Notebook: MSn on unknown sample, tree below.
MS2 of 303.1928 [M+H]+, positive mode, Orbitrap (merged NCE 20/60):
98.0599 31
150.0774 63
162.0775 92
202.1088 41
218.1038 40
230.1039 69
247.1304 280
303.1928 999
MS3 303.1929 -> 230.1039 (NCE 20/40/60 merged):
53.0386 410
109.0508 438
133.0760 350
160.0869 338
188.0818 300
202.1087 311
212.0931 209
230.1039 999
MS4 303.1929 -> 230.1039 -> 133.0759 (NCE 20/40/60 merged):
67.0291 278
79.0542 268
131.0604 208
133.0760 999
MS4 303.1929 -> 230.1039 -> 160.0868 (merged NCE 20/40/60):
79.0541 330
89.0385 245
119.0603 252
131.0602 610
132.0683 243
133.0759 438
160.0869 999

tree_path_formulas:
C15H23N6O+ -(C4H11N)-> C11H12N5O+ -(C3H3N3O)-> C8H9N2+
formula	C15H22N6O
smiles	Cc1cc(N2CCC(C(=O)NC(C)(C)C)C2)n2ncnc2n1
